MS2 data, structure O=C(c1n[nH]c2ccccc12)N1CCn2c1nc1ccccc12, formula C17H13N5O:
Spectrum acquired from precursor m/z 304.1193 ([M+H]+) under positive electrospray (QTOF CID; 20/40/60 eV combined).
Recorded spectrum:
strong (>30%): 145.0404 [C8H5N2O+] 160.0877 [C9H10N3+] 304.1203 [C17H14N5O+]
medium (5-30%): 90.0346 117.0456 [C7H5N2+]
weak (<5%): 89.0392 119.0608 [C7H7N2+]
CCS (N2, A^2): 166.9
